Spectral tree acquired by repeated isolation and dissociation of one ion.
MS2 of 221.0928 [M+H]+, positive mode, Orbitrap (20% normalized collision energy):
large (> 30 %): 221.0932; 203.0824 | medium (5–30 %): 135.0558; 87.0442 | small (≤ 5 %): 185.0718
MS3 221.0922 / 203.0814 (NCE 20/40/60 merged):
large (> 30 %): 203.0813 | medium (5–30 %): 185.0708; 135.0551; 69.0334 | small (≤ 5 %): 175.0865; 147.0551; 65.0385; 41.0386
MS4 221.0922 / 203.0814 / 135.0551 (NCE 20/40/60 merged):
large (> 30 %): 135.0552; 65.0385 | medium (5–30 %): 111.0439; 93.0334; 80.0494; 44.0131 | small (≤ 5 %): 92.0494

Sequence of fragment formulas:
C11H13N2O3+, minus H2O gives C11H11N2O2+, minus C4H4O gives C7H7N2O+
Top-ranked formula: C11H12N2O3. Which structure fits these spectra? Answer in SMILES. O=C(O)CCCNc1nc2ccccc2o1.
